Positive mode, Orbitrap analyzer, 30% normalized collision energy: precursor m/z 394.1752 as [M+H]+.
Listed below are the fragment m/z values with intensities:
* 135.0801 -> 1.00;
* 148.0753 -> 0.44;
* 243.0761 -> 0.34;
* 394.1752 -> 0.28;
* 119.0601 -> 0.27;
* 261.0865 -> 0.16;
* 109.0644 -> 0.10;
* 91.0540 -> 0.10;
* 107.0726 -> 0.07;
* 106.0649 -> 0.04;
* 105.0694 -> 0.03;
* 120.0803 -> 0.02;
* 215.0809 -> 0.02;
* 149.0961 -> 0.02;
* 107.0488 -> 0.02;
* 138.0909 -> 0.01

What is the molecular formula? C22H23N3O4
Compound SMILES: COc1ccccc1CCNC(=O)c1nn(-c2ccccc2C)c(=O)cc1OC
